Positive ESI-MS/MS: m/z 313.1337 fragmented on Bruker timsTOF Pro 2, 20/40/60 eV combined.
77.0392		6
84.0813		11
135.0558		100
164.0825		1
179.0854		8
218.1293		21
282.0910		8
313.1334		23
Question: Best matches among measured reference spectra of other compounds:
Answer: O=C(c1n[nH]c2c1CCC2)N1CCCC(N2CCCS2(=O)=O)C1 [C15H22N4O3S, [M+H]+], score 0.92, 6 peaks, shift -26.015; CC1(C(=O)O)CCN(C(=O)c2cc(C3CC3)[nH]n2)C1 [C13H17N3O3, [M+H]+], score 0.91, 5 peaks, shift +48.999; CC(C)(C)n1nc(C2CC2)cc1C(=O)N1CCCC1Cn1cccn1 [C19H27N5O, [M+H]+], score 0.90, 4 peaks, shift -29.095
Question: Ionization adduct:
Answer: [M+H]+
Question: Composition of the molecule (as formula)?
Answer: C13H20N4O3S
Question: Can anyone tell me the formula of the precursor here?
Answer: C13H21N4O3S+
Question: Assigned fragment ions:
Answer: 282.0910 C12H16N3O3S+, 218.1293 C12H16N3O+, 179.0854 C6H15N2O2S+, 135.0558 C7H7N2O+, 84.0813 C5H10N+
Question: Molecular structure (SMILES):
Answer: CNS(=O)(=O)C1CCCN(C(=O)c2n[nH]c3c2CCC3)C1
